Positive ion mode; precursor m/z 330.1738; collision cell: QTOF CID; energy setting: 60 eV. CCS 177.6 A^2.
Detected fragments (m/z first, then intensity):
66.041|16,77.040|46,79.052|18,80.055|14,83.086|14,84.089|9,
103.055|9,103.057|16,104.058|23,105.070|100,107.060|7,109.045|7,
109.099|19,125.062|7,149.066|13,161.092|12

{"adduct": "[M+H]+", "formula": "C16H27NO4S", "smiles": "Cc1ccc(C)c(S(=O)(=O)NC(CO)CC(O)C(C)(C)C)c1"}
